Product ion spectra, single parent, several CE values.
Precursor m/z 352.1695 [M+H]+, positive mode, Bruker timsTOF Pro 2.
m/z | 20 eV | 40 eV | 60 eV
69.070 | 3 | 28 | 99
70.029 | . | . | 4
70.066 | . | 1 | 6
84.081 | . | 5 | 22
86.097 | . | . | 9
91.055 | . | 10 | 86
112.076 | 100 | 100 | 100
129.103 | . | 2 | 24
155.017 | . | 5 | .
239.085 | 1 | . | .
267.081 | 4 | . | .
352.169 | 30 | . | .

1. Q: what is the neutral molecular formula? C17H25N3O3S
2. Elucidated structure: N1(S(=O)(=O)c2ccc(C)cc2)CCN(C(=O)N2CCCCC2)CC1
